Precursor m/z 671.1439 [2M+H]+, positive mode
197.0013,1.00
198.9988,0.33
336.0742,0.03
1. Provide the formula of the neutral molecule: C15H14ClN3O4
2. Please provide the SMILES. O=C(c1cc(Cl)c2c(c1)OCCO2)N1CCCC1c1ncon1
3. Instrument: Bruker timsTOF Pro 2
4. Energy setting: 60 eV
5. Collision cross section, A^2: 241.1
